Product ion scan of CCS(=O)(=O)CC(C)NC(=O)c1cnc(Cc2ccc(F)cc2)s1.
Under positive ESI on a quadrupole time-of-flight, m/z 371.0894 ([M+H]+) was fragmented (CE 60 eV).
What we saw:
mz,intensity
84.0028,37
98.0063,527
109.0452,999
111.0142,847
124.0218,272
136.0567,45
138.0380,59
192.0284,119
193.0359,170
207.0523,172
220.0593,177
234.0749,77
Ion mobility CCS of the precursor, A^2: 189.6
